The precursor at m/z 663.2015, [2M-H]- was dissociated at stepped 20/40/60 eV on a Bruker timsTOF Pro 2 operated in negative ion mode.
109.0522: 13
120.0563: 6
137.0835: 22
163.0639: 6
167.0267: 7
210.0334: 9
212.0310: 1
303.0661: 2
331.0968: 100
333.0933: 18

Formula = C16H17ClN4O2
Groups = amide, benzene ring, aryl chloride
Smiles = O=C(NC1(c2nnc[nH]2)CCC1)C1COc2ccc(Cl)cc2C1
